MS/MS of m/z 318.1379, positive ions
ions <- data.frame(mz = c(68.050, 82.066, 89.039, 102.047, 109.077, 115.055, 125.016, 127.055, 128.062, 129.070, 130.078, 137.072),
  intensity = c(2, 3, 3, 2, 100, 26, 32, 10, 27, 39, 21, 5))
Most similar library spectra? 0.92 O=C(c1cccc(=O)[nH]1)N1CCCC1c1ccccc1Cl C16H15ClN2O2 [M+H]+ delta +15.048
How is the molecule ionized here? [M+H]+
Neutral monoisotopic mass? 317.1295
Which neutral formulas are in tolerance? C10H19F4N5S (+2.8 ppm), C17H20ClN3O (+3.6 ppm), C7H18ClF2N9O (+4.8 ppm), C12H20ClF4N3 (+7.7 ppm); 40 CHNOPSFCl formulas within 10 ppm
Molecular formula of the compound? C17H20ClN3O
rdbe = 9
Compound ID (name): 2-(1,3-dimethyl-1H-pyrazol-4-yl)-N-[(1r,3r)-3-(4-chlorophenyl)cyclobutyl]acetamide
Compound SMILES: Cc1nn(C)cc1CC(=O)NC1CC(c2ccc(Cl)cc2)C1
Instrument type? Bruker timsTOF Pro 2
Energy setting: 60 eV
CCS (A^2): 192.1
